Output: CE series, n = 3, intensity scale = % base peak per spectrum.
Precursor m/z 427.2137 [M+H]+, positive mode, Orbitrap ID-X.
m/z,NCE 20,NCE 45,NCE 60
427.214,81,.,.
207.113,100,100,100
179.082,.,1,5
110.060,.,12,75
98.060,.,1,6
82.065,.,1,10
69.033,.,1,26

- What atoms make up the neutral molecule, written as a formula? C23H27FN4O3
- Class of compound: Organoheterocyclic compounds > Pyridopyrimidines
- In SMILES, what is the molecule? Cc1nc2n(c(=O)c1CCN1CCC(c3noc4cc(F)ccc34)CC1)CCCC2O
- Name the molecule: Paliperidone
